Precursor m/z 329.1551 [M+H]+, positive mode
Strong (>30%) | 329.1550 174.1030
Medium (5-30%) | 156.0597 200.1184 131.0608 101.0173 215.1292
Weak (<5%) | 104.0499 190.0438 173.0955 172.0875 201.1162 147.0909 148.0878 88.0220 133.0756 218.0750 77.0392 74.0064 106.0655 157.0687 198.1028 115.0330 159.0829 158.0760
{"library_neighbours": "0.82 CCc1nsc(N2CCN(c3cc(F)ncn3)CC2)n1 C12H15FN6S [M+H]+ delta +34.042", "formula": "C16H20N6S", "fragments": "200.1184 C12H14N3+, 174.1030 C10H12N3+, 156.0597 C6H10N3S+", "rdbe": "10", "name": "2-[4-(3-ethyl-1,2,4-thiadiazol-5-yl)piperazin-1-yl]-4,6-dimethylpyridine-3-carbonitrile", "smiles": "CCc1nsc(N2CCN(c3nc(C)cc(C)c3C#N)CC2)n1", "instrument": "Bruker timsTOF Pro 2", "collision_energy": "20/40/60 eV combined", "ccs": "178.0"}
